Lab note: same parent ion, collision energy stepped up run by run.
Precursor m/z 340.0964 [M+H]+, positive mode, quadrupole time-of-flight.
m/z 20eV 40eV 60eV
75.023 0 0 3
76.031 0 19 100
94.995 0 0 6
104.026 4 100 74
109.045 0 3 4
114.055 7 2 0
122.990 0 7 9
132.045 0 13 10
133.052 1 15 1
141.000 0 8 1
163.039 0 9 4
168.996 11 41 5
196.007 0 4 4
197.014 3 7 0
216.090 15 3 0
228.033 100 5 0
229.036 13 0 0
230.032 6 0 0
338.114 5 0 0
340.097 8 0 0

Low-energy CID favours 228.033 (C9H10NO4S+), whereas high-energy CID favours 76.031 (C6H4+).
FRAGMENTS	228.033 C9H10NO4S+; 168.996 C7H5O3S+; 76.031 C6H4+
FORMULA	C14H17N3O5S
SMILES	C(=O)(Nc1c(C)noc1C)c1cccc(S(=O)(=O)N(C)OC)c1
